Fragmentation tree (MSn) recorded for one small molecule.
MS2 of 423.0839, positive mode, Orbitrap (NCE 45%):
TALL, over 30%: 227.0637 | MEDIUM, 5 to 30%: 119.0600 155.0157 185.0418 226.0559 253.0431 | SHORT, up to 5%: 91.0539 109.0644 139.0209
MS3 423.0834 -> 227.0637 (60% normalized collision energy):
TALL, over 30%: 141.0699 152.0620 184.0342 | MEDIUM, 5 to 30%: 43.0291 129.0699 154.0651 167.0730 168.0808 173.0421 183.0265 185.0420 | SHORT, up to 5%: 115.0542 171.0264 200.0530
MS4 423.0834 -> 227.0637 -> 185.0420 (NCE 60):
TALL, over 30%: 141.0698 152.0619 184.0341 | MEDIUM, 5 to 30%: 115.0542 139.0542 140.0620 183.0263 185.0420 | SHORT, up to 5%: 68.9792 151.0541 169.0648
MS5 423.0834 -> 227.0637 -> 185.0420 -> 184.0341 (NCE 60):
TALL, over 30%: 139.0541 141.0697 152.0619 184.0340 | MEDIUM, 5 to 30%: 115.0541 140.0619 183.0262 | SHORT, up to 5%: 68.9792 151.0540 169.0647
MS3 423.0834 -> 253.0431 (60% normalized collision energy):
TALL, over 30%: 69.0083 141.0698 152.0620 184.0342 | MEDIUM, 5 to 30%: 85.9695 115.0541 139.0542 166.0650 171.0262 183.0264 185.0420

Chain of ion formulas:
C22H19N2O3S2+ -(C9H8O3S)-> C13H11N2S+ -(CH2N2)-> C12H9S+ -(H)-> C12H8S+
C22H19N2O3S2+ -(C8H10O2S)-> C14H9N2OS+
- Adduct: [M+H]+
- Molecular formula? C22H18N2O3S2
- Tentative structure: Cc1ccc(S(=O)(=O)CC(=O)Nc2nc(-c3ccc4ccccc4c3)cs2)cc1
